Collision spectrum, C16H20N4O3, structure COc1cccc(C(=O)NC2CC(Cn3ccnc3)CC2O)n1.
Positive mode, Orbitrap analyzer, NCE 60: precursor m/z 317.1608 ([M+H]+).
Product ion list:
strong (>30%): 126.0548
medium (5-30%): 69.0445 79.0540 93.0207 97.0646 108.0443 135.0553 154.0499
weak (<5%): 67.0540 95.0490
